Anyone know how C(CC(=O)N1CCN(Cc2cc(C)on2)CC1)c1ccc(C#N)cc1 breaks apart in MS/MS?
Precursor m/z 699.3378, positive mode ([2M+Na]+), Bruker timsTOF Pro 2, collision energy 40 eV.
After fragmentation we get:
≤ 5 % | 278.126,361.164
5–30 % | 257.142,278.130
> 30 % | 256.145
Collision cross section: 265.2
